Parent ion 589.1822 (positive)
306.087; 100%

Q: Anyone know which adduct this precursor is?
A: [2M+Na]+
Q: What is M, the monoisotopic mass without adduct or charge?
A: 283.0975
Q: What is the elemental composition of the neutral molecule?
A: C14H18ClNO3
Q: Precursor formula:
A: C28H36Cl2N2NaO6+
Q: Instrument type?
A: Bruker timsTOF Pro 2
Q: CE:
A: 20 eV
Q: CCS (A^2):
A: 256.3
